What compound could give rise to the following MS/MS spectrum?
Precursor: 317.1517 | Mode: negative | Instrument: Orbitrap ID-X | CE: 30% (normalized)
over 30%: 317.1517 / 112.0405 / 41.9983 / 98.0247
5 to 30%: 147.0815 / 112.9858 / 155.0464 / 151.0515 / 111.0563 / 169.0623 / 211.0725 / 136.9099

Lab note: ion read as [M-H]-, so M = 317.1517 + 1.0073 = 318.1590 Da.
Candidates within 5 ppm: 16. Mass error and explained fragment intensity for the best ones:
C12H25F3N2O2S +0.3 ppm, 42%
C14H23FN2O5 -0.4 ppm, 89%
C10H22N8O2S +1.0 ppm, 82%
C17H22N2O4 +3.2 ppm, 89%
C15H24F2N2OS +3.9 ppm, 47%
Result: C17H22N2O4 (+3.2 ppm, RDBE 8). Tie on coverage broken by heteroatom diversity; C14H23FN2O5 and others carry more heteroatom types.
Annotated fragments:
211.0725 C9H11N2O4-, loss of C8H10
169.0623 C7H9N2O3-, loss of C10H12O
155.0464 C6H7N2O3-, loss of C11H14O
151.0515 C7H7N2O2-, loss of C10H14O2
147.0815 C10H11O-, loss of C7H10N2O3
112.0405 C5H6NO2-, loss of C12H15NO2
111.0563 C5H7N2O-, loss of C12H14O3
98.0247 C4H4NO2-, loss of C13H17NO2
41.9983 CNO-, loss of C16H21NO3; cyanate
Annotated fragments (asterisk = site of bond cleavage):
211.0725 *C(C)(O)CNC(=O)CN1C(=O)CCC1=O
169.0623 *CNC(=O)CN1C(=O)CCC1=O
155.0464 *NC(=O)CN1C(=O)CCC1=O
147.0815 *C(C)(O)CCc1ccccc1
It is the C17H22N2O4 compound drawn as CC(O)(CCc1ccccc1)CNC(=O)CN1C(=O)CCC1=O.
Stereochemistry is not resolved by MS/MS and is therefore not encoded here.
